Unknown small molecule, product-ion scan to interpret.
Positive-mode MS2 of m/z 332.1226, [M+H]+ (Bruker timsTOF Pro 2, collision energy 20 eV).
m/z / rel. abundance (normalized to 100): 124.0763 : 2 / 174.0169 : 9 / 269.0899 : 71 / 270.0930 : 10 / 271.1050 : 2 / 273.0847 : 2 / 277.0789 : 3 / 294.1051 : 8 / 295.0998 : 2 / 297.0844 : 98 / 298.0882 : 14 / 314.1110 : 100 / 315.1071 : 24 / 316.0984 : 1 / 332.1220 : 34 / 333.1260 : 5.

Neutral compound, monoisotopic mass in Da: 331.1144
Elemental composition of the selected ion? C14H17F3N3O3+
Can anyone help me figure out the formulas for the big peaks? 314.1110 C14H15F3N3O2+; 297.0844 C14H12F3N2O2+; 269.0899 C13H12F3N2O+
State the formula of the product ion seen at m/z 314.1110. C14H15F3N3O2+
Which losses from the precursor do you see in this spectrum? H2O (water) to 314.1110
Formula: C14H16F3N3O3
Hydrogen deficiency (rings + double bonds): 7
Notes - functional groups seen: amide; alcohol; pyridine; piperidine; trifluoromethyl
Write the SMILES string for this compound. C(F)(F)(F)c1cnccc1C(=O)N1CCCC(O)(CC(N)=O)C1
